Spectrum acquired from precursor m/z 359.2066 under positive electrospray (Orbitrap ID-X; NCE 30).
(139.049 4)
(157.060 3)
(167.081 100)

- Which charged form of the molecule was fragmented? [M+H]+
- Which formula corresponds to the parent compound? C19H26N4O3
- In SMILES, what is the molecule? CCOc1nn(CC)cc1C(=O)N1CCN(c2ccccc2OC)CC1
